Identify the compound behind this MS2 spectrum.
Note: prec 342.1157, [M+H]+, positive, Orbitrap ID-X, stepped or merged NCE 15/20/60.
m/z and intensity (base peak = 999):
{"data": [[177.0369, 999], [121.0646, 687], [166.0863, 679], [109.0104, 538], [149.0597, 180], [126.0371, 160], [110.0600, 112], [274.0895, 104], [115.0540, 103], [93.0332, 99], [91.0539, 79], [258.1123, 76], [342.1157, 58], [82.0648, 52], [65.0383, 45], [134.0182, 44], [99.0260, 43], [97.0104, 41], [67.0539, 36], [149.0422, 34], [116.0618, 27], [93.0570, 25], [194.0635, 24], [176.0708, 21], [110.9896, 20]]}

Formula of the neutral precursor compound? C19H19NO3S. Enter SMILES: c1ccc(OC)cc1CC(=O)NCC(c1ccco1)c1cccs1. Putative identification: N-[2-(furan-2-yl)-2-(thiophen-2-yl)ethyl]-2-(3-methoxyphenyl)acetamide.
